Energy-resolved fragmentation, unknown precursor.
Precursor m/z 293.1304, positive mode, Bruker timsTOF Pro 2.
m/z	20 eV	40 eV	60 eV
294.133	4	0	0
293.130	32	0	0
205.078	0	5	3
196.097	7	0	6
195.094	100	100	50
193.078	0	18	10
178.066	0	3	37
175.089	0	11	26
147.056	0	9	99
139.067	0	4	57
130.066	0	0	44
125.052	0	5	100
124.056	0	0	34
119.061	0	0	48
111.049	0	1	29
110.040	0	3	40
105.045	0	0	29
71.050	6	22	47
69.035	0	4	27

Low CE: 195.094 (C10H12FN2O+) most intense. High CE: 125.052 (C6H6FN2+) most intense.
Question: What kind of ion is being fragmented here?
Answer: [M+H]+
Question: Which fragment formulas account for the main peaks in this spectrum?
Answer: 195.094 C10H12FN2O+, 193.078 C10H10FN2O+, 178.066 C10H9FNO+, 139.067 C7H8FN2+, 125.052 C6H6FN2+, 124.056 C7H7FN+, 111.049 C6H6FN+, 110.040 C6H5FN+
Question: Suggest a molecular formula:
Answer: C15H17FN2O3
Question: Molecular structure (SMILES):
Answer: c1cc(N2CCCC2=O)c(F)cc1NC(=O)C1CCCO1
Question: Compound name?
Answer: N-[3-fluoro-4-(2-oxopyrrolidin-1-yl)phenyl]oxolane-2-carboxamide
